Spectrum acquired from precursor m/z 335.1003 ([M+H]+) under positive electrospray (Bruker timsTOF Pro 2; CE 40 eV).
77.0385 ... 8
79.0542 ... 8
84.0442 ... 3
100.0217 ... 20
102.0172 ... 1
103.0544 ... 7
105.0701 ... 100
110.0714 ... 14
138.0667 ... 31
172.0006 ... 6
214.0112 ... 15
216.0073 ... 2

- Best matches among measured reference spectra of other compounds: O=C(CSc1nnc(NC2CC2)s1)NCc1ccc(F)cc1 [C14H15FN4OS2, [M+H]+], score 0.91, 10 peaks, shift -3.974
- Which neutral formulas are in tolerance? C16H24Cl2OS (+1.6 ppm), C15H18N4OS2 (+2.5 ppm), C10H20ClFN2O7 (-3.8 ppm), C13H19ClF4O3 (-8.6 ppm), C15H15FN4O2S (+9.1 ppm); 92 CHNOPSFCl formulas within 10 ppm
- MolecularFormula: C15H18N4OS2
- What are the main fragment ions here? 214.0112 C7H8N3OS2+, 105.0701 C8H9+, 100.0217 C4H6NS+
- Which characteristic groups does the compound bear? amide; thioether; benzene ring
- Propose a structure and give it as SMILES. CC(NC(=O)CSc1nnc(NC2CC2)s1)c1ccccc1
